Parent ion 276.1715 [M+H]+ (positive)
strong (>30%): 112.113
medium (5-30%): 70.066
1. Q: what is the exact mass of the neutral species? 275.1634
2. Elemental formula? C15H21N3O2
3. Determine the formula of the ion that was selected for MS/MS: C15H22N3O2+
4. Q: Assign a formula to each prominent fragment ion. 112.113 C7H14N+; 70.066 C4H8N+
5. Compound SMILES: Cc1cc(-c2noc(CN3CCC(C)CC3)n2)c(C)o1
6. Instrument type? Bruker timsTOF Pro 2
7. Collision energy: 40 eV
8. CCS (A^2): 172.0
